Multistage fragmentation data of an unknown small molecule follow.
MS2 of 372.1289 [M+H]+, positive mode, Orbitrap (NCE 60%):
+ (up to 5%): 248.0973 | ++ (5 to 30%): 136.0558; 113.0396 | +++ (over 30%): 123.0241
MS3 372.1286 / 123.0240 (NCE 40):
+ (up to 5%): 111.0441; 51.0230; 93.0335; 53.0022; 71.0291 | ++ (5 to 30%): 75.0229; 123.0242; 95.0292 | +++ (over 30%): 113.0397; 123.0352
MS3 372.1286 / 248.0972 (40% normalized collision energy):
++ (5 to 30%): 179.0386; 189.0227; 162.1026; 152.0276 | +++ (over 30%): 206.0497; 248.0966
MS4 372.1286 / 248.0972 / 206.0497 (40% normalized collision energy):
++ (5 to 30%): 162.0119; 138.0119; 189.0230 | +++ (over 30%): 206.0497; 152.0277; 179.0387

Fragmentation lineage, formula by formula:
C18H19FN5OS+, minus C11H15N5S gives C7H4FO+
What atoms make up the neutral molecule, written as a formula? C18H18FN5OS
Any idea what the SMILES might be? N(c1cc(-c2csc(N(C)C(=O)c3ccc(F)cc3)n2)ncn1)C(C)C
Molecule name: FITM
